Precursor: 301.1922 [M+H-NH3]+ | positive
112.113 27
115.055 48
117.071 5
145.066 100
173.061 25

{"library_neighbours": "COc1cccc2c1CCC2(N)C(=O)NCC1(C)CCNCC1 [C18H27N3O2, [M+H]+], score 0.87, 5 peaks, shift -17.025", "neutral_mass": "317.2103", "formula": "C18H27N3O2", "fragments": "173.061 C11H9O2+, 145.066 C10H9O+, 117.071 C9H9+, 115.055 C9H7+, 112.113 C7H14N+", "smiles": "COc1cccc2c1CCC2(N)C(=O)NCCC1CCNCC1", "instrument": "Bruker timsTOF Pro 2", "collision_energy": "40 eV", "ccs": "178.6"}
